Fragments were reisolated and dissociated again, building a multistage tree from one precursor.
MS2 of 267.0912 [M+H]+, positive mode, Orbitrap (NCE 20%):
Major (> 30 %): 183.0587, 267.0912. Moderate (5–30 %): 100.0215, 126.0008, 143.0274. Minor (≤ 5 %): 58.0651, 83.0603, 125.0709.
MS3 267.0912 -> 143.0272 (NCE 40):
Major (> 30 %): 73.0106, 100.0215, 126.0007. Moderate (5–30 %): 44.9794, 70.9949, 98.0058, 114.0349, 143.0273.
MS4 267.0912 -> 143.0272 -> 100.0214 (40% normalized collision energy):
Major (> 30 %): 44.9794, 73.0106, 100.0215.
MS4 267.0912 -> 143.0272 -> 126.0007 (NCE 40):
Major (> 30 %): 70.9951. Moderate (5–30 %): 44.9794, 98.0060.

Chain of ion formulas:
C11H15N4O2S+ -(C6H8N2O)-> C5H7N2OS+ -(CHNO)-> C4H6NS+
C11H15N4O2S+ -(C6H8N2O)-> C5H7N2OS+ -(H3N)-> C5H4NOS+
Formula: C11H14N4O2S. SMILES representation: Cc1nc(C(C)(C)NC(=O)c2scnc2C)no1.
